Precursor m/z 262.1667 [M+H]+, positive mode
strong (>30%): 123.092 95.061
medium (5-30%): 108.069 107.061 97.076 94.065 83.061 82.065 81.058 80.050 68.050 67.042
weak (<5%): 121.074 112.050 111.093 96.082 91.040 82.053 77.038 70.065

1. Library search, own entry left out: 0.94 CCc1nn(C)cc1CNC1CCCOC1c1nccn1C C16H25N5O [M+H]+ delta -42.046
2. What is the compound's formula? C13H19N5O
3. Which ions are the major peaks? 123.092 C7H11N2+, 108.069 C6H8N2+, 95.061 C5H7N2+
4. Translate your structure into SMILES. CCOc1cc(NCc2cn(C)nc2CC)ncn1
5. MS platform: Bruker timsTOF Pro 2
6. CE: 60 eV
7. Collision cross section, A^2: 164.3
